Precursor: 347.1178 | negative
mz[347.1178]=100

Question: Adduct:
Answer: [M-H]-
Question: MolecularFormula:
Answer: C16H20N4O3S
Question: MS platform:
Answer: Orbitrap ID-X
Question: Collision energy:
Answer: NCE 30
